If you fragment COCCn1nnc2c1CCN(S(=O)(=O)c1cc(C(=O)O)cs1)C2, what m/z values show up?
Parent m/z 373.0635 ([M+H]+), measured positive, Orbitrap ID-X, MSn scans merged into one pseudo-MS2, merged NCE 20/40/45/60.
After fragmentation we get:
+++ (> 30 %): m/z 59.0491 373.0629
++ (5–30 %): m/z 44.9793 94.0651 95.0603 96.0681 109.0759 114.9847 121.0759 154.1100 177.0482 190.9468
